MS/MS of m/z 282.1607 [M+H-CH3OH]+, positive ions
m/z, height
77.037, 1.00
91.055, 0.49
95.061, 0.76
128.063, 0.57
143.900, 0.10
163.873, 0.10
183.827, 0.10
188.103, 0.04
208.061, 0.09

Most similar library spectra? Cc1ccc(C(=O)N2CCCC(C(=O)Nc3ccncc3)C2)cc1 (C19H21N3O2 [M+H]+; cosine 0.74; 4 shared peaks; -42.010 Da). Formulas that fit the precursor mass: C18H23N3O2 (+2.0 ppm), C8H24FN9OS (-3.9 ppm), C17H28ClNO2 (-3.9 ppm), C15H27ClF3N (+3.9 ppm); 26 CHNOPSFCl formulas within 10 ppm. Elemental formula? C18H23N3O2. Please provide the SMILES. n1(C)cc(C(=O)N(C)CC2(c3ccccc3)CC2)c(COC)n1. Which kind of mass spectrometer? Bruker timsTOF Pro 2. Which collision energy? 60 eV.
